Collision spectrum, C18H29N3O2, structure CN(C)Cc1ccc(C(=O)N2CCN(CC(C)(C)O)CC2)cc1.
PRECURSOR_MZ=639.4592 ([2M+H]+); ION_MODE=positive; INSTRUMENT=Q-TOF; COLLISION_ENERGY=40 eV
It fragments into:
**30-100%** 320.234
**5-30%** 302.223
**0-5%** 162.091,217.133,275.176
